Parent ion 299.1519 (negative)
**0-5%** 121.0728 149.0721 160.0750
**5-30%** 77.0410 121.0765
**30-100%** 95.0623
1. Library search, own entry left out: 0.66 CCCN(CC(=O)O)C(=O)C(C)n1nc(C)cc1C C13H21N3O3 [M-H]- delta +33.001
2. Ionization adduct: [M-H]-
3. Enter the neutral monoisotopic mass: 300.1586
4. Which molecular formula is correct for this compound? C16H20N4O2
5. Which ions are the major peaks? 121.0765 C7H9N2-; 95.0623 C5H7N2-; 77.0410 C6H5-
6. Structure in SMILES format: Cc1cc(C)n(C(C)C(=O)NC(C(N)=O)c2ccccc2)n1
7. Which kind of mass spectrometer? Bruker timsTOF Pro 2
8. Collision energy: 40 eV
9. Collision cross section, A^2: 174.1
